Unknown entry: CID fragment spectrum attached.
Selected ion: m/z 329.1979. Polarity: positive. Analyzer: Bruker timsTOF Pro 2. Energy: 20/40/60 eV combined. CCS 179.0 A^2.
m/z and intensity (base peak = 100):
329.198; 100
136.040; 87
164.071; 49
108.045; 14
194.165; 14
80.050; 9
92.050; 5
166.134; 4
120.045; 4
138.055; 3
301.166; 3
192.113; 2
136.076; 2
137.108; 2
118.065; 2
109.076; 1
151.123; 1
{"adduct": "[M+H]+", "neutral_mass": "328.1899", "precursor_ion": "C18H25N4O2+", "formula": "C18H24N4O2", "rdbe": "9", "smiles": "CCOc1nc(C)ccc1C(=O)N1CCCC(c2nccn2C)C1"}
